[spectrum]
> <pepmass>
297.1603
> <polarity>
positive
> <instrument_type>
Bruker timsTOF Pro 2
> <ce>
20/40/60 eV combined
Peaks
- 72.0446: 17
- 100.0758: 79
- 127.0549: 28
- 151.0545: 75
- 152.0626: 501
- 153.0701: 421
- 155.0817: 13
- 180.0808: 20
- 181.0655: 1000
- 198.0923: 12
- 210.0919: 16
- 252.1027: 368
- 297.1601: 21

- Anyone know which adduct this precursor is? [M+H]+
- What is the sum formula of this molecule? C18H20N2O2
- Any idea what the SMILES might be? c1(-c2ccc(C(=O)NCCC(=O)N(C)C)cc2)ccccc1
